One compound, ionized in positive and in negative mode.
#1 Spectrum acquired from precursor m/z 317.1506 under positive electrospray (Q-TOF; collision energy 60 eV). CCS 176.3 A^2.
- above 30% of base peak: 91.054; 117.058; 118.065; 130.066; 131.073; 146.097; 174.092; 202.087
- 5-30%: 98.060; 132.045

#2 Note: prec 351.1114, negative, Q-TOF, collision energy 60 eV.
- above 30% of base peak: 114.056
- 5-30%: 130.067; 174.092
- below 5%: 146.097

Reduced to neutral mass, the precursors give 316.1433 from 317.1506 as [M+H]+; 316.1420 from 351.1114 as [M+Cl]-.
1. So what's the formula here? C17H20N2O4
2. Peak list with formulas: from the [M+Cl]- precursor, 174.092 C11H12NO-, 146.097 C10H12N-, 130.067 C9H8N-, 114.056 C5H8NO2-
3. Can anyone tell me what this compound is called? 1-[1-(4-methylphenyl)-2-oxopyrrolidine-3-carbonyl]pyrrolidine-3-carboxylic acid
4. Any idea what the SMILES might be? Cc1ccc(N2CCC(C(=O)N3CCC(C(=O)O)C3)C2=O)cc1
